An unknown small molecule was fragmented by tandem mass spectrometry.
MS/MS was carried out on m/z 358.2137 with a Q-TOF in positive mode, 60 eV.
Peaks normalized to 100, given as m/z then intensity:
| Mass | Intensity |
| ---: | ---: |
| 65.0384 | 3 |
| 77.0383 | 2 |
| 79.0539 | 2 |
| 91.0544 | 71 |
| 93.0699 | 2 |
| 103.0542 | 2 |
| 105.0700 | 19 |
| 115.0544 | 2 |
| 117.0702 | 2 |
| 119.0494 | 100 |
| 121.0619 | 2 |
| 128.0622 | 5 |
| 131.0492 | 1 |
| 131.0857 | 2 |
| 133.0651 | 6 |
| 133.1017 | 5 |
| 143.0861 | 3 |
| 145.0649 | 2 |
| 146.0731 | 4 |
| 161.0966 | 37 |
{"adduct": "[M+H]+", "formula": "C20H27N3O3", "smiles": "C1CN(Cc2cccc3c2OC(C)(C)C3)CC(O)(Cc2nc(C)no2)C1"}
